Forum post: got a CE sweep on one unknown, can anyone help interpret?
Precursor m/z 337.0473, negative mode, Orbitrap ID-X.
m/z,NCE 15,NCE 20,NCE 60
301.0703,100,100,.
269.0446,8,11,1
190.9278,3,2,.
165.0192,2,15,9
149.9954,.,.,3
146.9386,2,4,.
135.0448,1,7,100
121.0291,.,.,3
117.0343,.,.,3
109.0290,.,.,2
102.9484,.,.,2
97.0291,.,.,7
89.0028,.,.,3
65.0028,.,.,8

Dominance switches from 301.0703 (C16H13O6-) to 135.0448 (C8H7O2-) across the collision energy range.
1. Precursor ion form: [M+Cl]-
2. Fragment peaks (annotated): 301.0703 C16H13O6-; 269.0446 C15H9O5-; 165.0192 C8H5O4-; 135.0448 C8H7O2-
3. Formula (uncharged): C16H14O6
4. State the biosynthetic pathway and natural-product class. Shikimates and Phenylpropanoids > Flavonoids
5. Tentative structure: COc1cc(O)c2c(c1)OC(c1cc(O)cc(O)c1)CC2=O
6. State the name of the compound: Blumeatin
7. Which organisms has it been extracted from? Vitex agnus-castus, Dodonaea viscosa
